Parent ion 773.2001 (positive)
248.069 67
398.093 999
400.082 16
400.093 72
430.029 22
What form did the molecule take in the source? [2M+Na]+. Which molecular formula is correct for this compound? C21H17N3O2S. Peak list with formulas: 398.093 C21H17N3NaO2S+. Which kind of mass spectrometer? Bruker timsTOF Pro 2. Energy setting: 40 eV. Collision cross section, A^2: 261.5.
